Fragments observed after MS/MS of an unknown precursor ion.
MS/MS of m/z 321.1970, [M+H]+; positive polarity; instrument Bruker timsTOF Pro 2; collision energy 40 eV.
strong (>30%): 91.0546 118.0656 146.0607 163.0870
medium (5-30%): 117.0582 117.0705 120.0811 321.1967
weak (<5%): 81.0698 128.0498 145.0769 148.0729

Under [M+H]+, neutral M equals 321.1970 - 1.0073 = 320.1897 Da.
Even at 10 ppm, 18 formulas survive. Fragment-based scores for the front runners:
C18H25FN2O2 -0.9 ppm, 99%
C21H24N2O +2.7 ppm, 99%
C16H24F4N2 +6.8 ppm, 49%
C14H21FN8 +7.5 ppm, 99%
C18H28N2OS -7.8 ppm, 99%
Peak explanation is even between C21H24N2O and C14H21FN8. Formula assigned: C21H24N2O (+2.7 ppm, RDBE 11).
With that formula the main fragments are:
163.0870 C9H11N2O+, loss of C12H14
146.0607 C9H8NO+, loss of C12H17N
120.0811 C8H10N+, loss of C13H15NO
118.0656 C8H8N+, loss of C13H17NO
117.0705 C9H9+, loss of C12H16N2O
117.0582 C8H7N+, loss of C13H18NO
91.0546 C7H7+, loss of C14H18N2O; benzyl/tropylium
81.0698 C6H9+, loss of C15H16N2O
Answer: C21H24N2O, C1(c2cccnc2)CC1C(=O)NC1CCCC1Cc1ccccc1
